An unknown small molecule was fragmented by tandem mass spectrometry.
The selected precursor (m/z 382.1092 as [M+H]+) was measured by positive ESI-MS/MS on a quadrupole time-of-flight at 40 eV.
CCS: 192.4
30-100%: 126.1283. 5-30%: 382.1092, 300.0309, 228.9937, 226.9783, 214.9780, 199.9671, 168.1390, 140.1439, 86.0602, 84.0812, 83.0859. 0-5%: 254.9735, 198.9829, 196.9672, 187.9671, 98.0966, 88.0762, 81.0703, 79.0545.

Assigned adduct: [M+H]+. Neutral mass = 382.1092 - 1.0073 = 381.1019 Da.
formula_candidates=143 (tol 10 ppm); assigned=C18H21Cl2N3O2; error=+2.2 ppm; rdbe=9
Formulas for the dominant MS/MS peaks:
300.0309 C12H12Cl2N3O2+, loss of C6H10
214.9780 C8H5Cl2N2O+, loss of C10H17NO
140.1439 C9H18N+, loss of C9H4Cl2N2O2
126.1283 C8H16N+, loss of C10H6Cl2N2O2
83.0859 C6H11+, loss of C12H11Cl2N3O2
Pieces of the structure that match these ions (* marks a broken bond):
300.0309 *N(CC)C(=O)Cn1cnc2c(Cl)cc(Cl)cc2c1=O
214.9780 *n1cnc2c(Cl)cc(Cl)cc2c1=O
126.1283 *N(CC)C1CCCCC1
83.0859 *C1CCCCC1
The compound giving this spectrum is N-cyclohexyl-2-(6,8-dichloro-4-oxo-3,4-dihydroquinazolin-3-yl)-N-ethylacetamide, C18H21Cl2N3O2, SMILES CCN(C(=O)Cn1cnc2c(Cl)cc(Cl)cc2c1=O)C1CCCCC1.
